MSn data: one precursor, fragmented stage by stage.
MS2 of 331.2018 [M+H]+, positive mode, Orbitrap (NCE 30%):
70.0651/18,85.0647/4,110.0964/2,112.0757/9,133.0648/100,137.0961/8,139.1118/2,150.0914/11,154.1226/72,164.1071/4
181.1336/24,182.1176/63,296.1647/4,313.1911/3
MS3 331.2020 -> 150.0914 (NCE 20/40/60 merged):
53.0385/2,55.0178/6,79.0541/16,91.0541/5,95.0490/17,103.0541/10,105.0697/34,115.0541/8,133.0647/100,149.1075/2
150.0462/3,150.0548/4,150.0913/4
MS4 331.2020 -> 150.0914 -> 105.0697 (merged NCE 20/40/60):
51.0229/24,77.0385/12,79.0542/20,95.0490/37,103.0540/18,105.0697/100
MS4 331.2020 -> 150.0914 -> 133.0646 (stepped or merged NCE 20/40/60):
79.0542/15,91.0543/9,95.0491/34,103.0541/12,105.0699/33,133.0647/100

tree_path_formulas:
C19H27N2O3+ -(C10H15NO2)-> C9H12NO+ -(CH3NO)-> C8H9+
C19H27N2O3+ -(C10H15NO2)-> C9H12NO+ -(H3N)-> C9H9O+
formula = C19H26N2O3
smiles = O1CCCC2C1C(C)(C)C2(N)C(=O)NC1c2ccccc2CC1O
